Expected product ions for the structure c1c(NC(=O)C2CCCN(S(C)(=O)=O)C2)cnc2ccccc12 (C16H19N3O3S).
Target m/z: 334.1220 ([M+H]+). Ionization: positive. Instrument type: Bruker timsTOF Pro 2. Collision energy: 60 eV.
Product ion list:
STRONG: 199.0877	171.0560	145.0766	144.0690	117.0578	84.0812. MEDIUM: 197.0718	185.0720	169.0769	157.0768	130.0654	128.0500.
CCS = 176.0
